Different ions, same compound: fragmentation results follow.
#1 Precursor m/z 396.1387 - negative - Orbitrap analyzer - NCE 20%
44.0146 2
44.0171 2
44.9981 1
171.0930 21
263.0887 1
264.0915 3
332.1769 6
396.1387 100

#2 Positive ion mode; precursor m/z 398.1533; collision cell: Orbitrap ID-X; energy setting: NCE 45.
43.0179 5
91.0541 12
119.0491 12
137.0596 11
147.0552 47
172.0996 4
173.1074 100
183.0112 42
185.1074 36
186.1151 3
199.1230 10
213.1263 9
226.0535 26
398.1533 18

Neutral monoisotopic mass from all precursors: 397.1460 from 396.1387 as [M-H]-, 397.1460 from 398.1533 as [M+H]+.
Q: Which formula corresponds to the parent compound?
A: C21H23N3O3S
Q: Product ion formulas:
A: from the [M-H]- precursor, 171.0930 C11H11N2-
Q: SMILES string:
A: CC(=O)c1ccc(S(=O)(=O)NCCn2nc(C)c(-c3ccccc3)c2C)cc1
